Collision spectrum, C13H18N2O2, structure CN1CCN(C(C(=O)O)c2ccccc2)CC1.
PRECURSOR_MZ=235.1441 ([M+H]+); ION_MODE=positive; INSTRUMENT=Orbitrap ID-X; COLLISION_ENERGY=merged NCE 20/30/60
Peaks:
strong (>30%): 235.1440 [C13H19N2O2+] 101.1072 [C5H13N2+] 100.0994 [C5H12N2+] 58.0650 [C3H8N+]
medium (5-30%): 189.1385 [C12H17N2+] 135.0440 [C8H7O2+] 107.0490 [C7H7O+] 99.0916 [C5H11N2+] 91.0541 [C7H7+] 79.0540 [C6H7+]
weak (<5%): 70.0649 [C4H8N+] 56.0494 [C3H6N+] 44.0494 [C2H6N+]
